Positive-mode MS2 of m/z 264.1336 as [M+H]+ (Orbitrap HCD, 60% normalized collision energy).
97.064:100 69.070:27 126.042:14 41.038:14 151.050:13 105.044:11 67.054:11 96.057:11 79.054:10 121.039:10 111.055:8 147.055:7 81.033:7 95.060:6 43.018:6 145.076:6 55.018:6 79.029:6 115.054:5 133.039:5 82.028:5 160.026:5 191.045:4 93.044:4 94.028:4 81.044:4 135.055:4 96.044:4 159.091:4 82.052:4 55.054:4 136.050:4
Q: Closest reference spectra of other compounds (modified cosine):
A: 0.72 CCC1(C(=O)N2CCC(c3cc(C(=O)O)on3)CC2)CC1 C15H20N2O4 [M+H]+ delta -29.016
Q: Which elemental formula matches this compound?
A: C13H17N3O3
Q: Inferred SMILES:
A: COc1ncc(NC(=O)C2CC2(C)C)cc1C(N)=O
